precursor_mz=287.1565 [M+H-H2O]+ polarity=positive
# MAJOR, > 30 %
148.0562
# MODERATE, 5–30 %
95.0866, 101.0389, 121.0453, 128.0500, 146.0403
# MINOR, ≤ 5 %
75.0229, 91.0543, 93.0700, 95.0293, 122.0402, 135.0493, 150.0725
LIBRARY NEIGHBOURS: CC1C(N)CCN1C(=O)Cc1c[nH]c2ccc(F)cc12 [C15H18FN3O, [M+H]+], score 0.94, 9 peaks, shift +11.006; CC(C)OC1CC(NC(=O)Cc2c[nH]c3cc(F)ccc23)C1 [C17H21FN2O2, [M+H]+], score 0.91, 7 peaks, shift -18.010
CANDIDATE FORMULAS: C19H25ClO (+1.3 ppm), C17H21FN2O2 (+3.6 ppm), C12H19F3N6 (-8.4 ppm); 27 CHNOPSFCl formulas within 10 ppm
FORMULA: C17H21FN2O2
GROUPS: amide; alcohol; benzene ring; indole; aryl fluoride
SMILES: O=C(Cc1c[nH]c2ccc(F)cc12)NCC1(O)CCCCC1
INSTRUMENT: Bruker timsTOF Pro 2
COLLISION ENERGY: 60 eV
CCS: 171.8
